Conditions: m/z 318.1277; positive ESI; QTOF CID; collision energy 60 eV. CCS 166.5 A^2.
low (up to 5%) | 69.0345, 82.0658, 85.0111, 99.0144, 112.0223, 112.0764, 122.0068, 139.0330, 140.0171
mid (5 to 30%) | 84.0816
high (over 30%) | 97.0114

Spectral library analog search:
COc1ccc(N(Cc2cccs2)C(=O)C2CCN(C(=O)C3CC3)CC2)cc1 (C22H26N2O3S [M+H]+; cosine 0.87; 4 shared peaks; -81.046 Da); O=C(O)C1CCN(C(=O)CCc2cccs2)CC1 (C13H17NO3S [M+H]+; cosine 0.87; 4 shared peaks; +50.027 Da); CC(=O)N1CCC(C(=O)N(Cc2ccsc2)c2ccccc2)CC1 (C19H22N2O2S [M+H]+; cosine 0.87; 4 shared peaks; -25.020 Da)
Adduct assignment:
[M+H]+
Computed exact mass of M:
317.1198
So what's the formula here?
C16H19N3O2S
Do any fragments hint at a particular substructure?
84.0816 = tetrahydropyridinium (piperidine type)
What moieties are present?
amide; piperidine; thiophene
Connectivity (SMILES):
O=C(C1CC1)N1CCCC(c2nc(Cc3cccs3)no2)C1
